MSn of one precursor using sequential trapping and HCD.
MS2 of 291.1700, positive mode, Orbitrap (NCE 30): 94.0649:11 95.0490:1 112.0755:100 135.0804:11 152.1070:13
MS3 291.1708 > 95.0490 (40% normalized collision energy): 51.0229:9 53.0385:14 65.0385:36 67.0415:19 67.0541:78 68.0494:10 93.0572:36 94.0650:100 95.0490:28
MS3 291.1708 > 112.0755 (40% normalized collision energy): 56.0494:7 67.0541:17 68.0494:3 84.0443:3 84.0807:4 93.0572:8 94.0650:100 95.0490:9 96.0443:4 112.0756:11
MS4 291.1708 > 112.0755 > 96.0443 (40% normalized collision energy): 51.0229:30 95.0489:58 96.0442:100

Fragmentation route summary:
C16H23N2O3+ -(C10H16N2O2)-> C6H7O+
C16H23N2O3+ -(C10H13NO2)-> C6H10NO+ -(CH4)-> C5H6NO+
- Precursor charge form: [M+H]+
- Deduce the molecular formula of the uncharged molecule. C16H22N2O3
- Candidate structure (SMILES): COc1cccc(CCNC(=O)C2CC3OCCC3N2)c1
- What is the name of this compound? rac-(3aR,5R,6aR)-N-[2-(3-methoxyphenyl)ethyl]-hexahydro-2H-furo[3,2-b]pyrrole-5-carboxamide
